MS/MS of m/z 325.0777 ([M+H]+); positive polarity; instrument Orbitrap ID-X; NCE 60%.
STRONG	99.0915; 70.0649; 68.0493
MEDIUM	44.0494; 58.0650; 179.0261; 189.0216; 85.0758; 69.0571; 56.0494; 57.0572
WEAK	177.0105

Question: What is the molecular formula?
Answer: C15H17ClN2O2S
Question: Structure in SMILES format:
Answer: O=S(=O)(c1cccc2c(Cl)cccc12)N1CCCNCC1
Question: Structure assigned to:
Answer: ML-9 free base
